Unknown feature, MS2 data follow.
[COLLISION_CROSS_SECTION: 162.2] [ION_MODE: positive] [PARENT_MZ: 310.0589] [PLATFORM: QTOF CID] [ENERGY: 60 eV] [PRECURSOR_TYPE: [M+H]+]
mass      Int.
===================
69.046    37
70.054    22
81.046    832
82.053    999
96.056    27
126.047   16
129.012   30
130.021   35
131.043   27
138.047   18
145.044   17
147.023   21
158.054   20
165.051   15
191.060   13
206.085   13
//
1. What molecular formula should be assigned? C9H10F3N5O2S
2. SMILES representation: Cn1cc(S(=O)(=O)Nc2cn(C)nc2C(F)(F)F)cn1
